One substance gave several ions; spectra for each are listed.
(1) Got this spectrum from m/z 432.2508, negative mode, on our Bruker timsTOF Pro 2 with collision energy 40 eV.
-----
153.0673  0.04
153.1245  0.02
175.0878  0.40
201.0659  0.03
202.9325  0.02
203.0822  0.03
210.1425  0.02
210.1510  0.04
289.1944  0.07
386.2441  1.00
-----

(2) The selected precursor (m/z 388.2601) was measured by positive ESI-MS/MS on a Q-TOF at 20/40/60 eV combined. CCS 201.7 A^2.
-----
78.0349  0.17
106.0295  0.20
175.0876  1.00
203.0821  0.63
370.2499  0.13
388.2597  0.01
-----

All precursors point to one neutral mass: 387.2526 from 432.2508 as [M+HCOO]-; 387.2528 from 388.2601 as [M+H]+.
Question: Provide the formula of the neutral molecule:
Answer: C22H33N3O3
Question: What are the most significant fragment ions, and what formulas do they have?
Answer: from the [M+HCOO]- precursor, 386.2441 C22H32N3O3-, 210.1510 C12H20NO2-, 203.0822 C11H11N2O2-, 175.0878 C10H11N2O-, 153.0673 C7H9N2O2-
Question: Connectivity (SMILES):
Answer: OC1(CNC(=O)C2CCCN2C(=O)c2ccccn2)CCC(C(C)(C)C)CC1
